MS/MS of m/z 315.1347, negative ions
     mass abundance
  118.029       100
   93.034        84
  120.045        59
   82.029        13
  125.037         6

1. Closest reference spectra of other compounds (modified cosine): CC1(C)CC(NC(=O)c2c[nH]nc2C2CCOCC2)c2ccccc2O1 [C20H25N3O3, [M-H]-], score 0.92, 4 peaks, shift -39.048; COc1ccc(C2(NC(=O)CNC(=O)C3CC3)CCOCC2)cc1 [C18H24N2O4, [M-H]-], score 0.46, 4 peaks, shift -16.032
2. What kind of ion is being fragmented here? [M-H]-
3. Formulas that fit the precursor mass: C15H22F2N2OS (-0.4 ppm), C17H20N2O4 (-1.0 ppm), C17H26ClFS (-2.5 ppm), C10H26ClN4O3P (-3.6 ppm), C10H17FN8O3 (+3.8 ppm); 46 CHNOPSFCl formulas within 10 ppm
4. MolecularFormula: C17H20N2O4
5. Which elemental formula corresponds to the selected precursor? C17H19N2O4-
6. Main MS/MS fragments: 125.037 C5H5N2O2-; 120.045 C7H6NO-; 118.029 C7H4NO-; 93.034 C6H5O-; 82.029 C4H4NO-
7. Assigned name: N-(2,2-dimethyl-3,4-dihydro-2H-1-benzopyran-4-yl)-3-(hydroxymethyl)-5-methyl-1,2-oxazole-4-carboxamide
8. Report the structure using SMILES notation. Cc1onc(CO)c1C(=O)NC1CC(C)(C)Oc2ccccc21
9. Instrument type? Bruker timsTOF Pro 2
10. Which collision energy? 60 eV
11. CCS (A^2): 249.1
